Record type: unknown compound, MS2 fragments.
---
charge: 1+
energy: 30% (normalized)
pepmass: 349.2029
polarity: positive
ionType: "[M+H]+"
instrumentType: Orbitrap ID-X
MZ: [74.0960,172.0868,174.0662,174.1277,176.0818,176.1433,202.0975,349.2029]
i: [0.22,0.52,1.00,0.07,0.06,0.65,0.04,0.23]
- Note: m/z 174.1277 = C12H16N+
- What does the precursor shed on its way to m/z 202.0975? C10H13N
- Candidate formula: C21H24N4O
- functional_groups: amide; benzene ring; pyrazole; pyrimidine
- Canonical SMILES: Cc1nc2ccnn2c(C)c1C(=O)N1CCCC(c2ccccc2)CC1
